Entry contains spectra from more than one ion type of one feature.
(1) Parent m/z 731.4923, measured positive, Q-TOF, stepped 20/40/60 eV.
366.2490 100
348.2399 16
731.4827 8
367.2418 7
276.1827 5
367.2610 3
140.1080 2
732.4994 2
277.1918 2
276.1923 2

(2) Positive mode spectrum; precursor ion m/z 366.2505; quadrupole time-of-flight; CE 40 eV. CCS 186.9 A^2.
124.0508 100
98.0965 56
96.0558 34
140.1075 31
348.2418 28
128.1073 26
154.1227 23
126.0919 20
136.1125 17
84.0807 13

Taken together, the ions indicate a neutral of 365.2425 from 731.4923 as [2M+H]+; 365.2432 from 366.2505 as [M+H]+.
What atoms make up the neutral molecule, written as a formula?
C18H31N5O3
Exercise: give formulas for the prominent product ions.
from the [2M+H]+ precursor, 366.2490 C18H32N5O3+, 348.2399 C18H30N5O2+, 276.1827 C14H22N5O+
SMILES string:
CCC(C)(O)CN1CC2(C1)CN(C(=O)CCc1nnc[nH]1)CC(C)(C)O2
